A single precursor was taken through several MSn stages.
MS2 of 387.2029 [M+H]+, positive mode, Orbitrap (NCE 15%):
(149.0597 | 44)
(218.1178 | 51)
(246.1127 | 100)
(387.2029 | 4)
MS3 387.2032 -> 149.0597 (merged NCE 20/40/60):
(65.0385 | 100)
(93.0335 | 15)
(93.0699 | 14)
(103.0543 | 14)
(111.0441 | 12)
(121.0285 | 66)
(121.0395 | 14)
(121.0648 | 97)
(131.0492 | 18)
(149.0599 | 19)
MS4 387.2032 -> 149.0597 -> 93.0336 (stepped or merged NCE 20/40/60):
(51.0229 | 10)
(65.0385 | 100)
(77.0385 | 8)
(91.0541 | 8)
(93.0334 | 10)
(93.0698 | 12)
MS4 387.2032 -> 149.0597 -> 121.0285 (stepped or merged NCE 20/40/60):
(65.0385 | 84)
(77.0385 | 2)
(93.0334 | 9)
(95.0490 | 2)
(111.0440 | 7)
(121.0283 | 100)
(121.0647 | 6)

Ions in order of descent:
C20H27N4O4+ -(C11H18N4O2)-> C9H9O2+ -(C3H4O)-> C6H5O+
C20H27N4O4+ -(C11H18N4O2)-> C9H9O2+ -(C2H4)-> C7H5O2+
Molecular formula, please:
C20H26N4O4
2D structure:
CCOc1ccccc1C(=O)N1CCCC1C(=O)Nc1cnn(CCOC)c1
